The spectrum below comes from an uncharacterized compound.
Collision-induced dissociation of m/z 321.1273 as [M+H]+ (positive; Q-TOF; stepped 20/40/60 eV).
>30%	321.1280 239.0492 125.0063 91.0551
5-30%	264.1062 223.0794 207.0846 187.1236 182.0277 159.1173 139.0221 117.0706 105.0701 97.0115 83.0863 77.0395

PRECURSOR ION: C16H21N2O3S+
DIAGNOSTIC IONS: 91.0551 = benzyl/tropylium; 77.0395 = phenyl
FORMULA: C16H20N2O3S
RDBE: 8
SMILES: Cc1nonc1CS(=O)(=O)c1ccc(C2CCCCC2)cc1
